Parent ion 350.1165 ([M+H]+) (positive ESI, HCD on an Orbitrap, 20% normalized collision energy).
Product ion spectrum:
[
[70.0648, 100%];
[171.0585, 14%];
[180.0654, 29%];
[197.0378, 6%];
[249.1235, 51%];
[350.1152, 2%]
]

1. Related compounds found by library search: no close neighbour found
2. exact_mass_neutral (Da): 349.1096
3. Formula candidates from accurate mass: C19H16ClN5 (-0.6 ppm), C11H26Cl2N3O3P (+1.0 ppm), C16H19N3O4S (-1.2 ppm), C16H25ClFNS2 (-2.5 ppm); 43 CHNOPSFCl formulas within 5 ppm
4. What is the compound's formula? C16H19N3O4S
5. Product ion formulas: 249.1235 C13H17N2O3+; 197.0378 C8H9N2O2S+; 180.0654 C9H10NO3+; 171.0585 C7H11N2OS+; 70.0648 C4H8N+
6. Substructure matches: methoxy; urea; benzene ring; pyrrolidine; thiazole
7. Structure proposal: c1cnc(OC2CCN(C(=O)Nc3cc(OC)cc(OC)c3)C2)s1
8. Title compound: N-(3,5-dimethoxyphenyl)-3-(1,3-thiazol-2-yloxy)pyrrolidine-1-carboxamide
